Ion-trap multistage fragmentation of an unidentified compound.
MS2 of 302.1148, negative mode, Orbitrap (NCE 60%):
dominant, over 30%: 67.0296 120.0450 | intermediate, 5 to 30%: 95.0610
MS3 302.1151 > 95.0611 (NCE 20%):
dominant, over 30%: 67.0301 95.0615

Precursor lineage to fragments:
C15H16N3O4- -(C10H9NO4)-> C5H7N2-
Anyone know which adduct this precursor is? [M-H]-
Suggest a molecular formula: C15H17N3O4
Give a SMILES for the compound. CCn1cc(C(=O)NC(C(=O)O)c2ccc(OC)cc2)cn1
